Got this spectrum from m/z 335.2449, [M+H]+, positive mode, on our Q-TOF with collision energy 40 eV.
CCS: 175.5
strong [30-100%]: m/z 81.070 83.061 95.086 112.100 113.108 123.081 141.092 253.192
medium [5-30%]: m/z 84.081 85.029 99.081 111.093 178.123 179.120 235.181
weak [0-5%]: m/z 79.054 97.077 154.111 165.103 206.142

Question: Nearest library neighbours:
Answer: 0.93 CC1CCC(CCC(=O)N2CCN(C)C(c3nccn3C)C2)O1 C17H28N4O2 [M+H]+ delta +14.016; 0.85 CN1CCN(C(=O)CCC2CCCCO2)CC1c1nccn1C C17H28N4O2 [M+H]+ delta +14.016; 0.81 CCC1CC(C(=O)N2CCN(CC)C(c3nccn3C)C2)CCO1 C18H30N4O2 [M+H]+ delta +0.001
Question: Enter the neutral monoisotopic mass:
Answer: 334.2369
Question: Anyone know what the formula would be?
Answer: C18H30N4O2
Question: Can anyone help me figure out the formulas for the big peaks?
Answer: 253.192 C14H25N2O2+; 113.108 C6H13N2+; 83.061 C4H7N2+
Question: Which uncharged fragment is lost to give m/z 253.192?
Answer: C4H6N2
Question: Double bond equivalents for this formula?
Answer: 6
Question: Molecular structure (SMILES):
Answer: CCN1CCN(C(=O)CCC2CCC(C)O2)CC1c1nccn1C
